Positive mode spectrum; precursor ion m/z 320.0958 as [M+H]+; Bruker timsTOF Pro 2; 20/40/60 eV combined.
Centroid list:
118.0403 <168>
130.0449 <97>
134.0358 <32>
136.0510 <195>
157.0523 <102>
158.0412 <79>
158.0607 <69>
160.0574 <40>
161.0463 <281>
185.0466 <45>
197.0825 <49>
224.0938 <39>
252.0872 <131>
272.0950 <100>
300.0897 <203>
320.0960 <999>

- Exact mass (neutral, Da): 319.0881
- Report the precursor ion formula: C14H12F2N5O2+
- Suggest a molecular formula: C14H11F2N5O2
- Which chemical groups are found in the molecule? amide, pyrazole, pyrimidine
- In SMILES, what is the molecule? O=C(Nc1ccn2nccc2n1)c1oc(C2CC2)nc1C(F)F
- Proposed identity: 2-cyclopropyl-4-(difluoromethyl)-N-{pyrazolo[1,5-a]pyrimidin-5-yl}-1,3-oxazole-5-carboxamide
